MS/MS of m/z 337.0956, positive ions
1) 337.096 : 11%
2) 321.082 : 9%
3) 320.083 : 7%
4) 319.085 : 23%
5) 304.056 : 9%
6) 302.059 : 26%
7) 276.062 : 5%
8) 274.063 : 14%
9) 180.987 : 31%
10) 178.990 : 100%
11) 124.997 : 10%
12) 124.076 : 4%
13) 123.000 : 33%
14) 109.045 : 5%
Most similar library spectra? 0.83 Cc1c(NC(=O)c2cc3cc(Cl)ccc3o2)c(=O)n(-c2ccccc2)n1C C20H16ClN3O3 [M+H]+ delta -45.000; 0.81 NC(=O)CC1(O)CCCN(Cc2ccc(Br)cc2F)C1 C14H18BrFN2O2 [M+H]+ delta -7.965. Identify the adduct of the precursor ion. [M+H]+. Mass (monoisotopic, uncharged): 336.0877. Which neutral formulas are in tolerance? C16H23Cl2FS (+0.5 ppm), C16H17ClN2O4 (+1.9 ppm), C14H16N4O4S (-2.7 ppm), C22H12N2O2 (-4.6 ppm); 95 CHNOPSFCl formulas within 10 ppm. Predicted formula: C16H17ClN2O4. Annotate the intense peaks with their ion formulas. 302.059 C16H13ClNO3+, 178.990 C9H4ClO2+, 123.000 C7H4Cl+. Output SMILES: NC(=O)CC1(O)CCCN(C(=O)c2cc3cc(Cl)ccc3o2)C1. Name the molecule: 2-[1-(5-chloro-1-benzofuran-2-carbonyl)-3-hydroxypiperidin-3-yl]acetamide. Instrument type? Bruker timsTOF Pro 2. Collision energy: 20/40/60 eV combined. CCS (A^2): 177.2.
